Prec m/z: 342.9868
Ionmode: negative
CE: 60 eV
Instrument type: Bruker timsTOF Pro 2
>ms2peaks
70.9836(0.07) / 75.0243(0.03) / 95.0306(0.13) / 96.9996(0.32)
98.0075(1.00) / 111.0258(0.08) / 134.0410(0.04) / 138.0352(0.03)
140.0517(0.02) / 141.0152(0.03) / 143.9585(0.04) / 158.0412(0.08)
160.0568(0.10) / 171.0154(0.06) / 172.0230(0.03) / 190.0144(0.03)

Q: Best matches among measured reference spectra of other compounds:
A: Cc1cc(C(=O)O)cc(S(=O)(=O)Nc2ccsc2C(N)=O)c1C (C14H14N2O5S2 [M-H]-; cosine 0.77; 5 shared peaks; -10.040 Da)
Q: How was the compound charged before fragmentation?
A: [M-H]-
Q: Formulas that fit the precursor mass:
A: C12H9FN2O5S2 (+1.1 ppm), C9H5ClF4N4O4 (+1.5 ppm), C7H10ClF4N2O5P (-3.3 ppm); 131 CHNOPSFCl formulas within 10 ppm
Q: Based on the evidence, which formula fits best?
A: C12H9FN2O5S2
Q: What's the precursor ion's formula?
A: C12H8FN2O5S2-
Q: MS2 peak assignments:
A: 143.9585 C4H2NOS2-; 111.0258 C6H4FO-; 98.0075 C4H4NS-; 96.9996 C4H3NS-; 95.0306 C6H4F-
Q: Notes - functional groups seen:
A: carboxylic acid; amide; sulfonamide; benzene ring; thiophene; aryl fluoride
Q: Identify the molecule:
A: 3-[(2-carbamoylthiophen-3-yl)sulfamoyl]-5-fluorobenzoic acid
Q: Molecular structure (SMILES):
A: NC(=O)c1sccc1NS(=O)(=O)c1cc(F)cc(C(=O)O)c1
